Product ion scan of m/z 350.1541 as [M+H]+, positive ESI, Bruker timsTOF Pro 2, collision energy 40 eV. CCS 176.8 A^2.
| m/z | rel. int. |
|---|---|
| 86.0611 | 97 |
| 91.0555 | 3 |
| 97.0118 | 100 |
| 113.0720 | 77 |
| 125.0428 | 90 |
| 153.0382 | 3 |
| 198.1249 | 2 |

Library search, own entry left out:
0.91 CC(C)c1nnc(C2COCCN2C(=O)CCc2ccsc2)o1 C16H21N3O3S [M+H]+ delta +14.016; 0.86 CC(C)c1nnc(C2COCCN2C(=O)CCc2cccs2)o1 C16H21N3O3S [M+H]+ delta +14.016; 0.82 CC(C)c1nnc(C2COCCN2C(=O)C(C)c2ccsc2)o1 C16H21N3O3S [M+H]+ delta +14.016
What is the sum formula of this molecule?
C17H23N3O3S
Can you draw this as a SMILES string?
CC(Cc1cccs1)C(=O)N1CCOCC1c1nnc(C(C)C)o1
